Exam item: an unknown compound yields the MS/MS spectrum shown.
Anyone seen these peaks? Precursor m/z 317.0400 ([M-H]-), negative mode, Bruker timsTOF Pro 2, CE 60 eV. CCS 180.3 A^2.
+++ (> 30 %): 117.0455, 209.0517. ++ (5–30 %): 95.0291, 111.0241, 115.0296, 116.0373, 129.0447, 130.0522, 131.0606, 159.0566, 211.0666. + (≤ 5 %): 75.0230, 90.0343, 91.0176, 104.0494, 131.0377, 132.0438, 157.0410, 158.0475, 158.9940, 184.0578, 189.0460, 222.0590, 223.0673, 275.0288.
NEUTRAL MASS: 318.0474
PRECURSOR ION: C15H10FN2O3S-
FRAGMENTS: 159.0566 C9H7N2O-, 131.0606 C8H7N2-, 129.0447 C8H5N2-
FORMULA: C15H11FN2O3S
RDBE: 11
GROUPS: aniline nitrogen; sulfonamide; benzene ring; aryl fluoride
SMILES: O=S(=O)(Nc1cccc(-c2ncco2)c1)c1cccc(F)c1
NAME: 3-fluoro-N-[3-(1,3-oxazol-2-yl)phenyl]benzene-1-sulfonamide
